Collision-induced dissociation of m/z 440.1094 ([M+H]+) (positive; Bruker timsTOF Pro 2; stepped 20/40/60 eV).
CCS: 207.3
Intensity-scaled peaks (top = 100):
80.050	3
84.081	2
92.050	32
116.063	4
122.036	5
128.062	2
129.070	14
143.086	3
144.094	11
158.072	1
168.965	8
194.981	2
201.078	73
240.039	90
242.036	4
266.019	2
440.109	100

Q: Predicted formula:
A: C21H22BrN5O
Q: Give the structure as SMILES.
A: O=C(Nc1ccn(Cc2ccncc2)n1)N1CCC(c2ccccc2Br)CC1
